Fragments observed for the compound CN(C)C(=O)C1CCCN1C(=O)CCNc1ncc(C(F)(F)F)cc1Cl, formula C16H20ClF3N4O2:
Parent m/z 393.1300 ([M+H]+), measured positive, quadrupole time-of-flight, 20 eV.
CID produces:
strong (>30%): 143.118 [C7H15N2O+] 251.020 [C9H7ClF3N2O+]
medium (5-30%): 124.076 152.071 [C8H10NO2+]
weak (<5%): 209.009 348.073 [C14H14ClF3N3O2+] 393.131 [C16H21ClF3N4O2+]
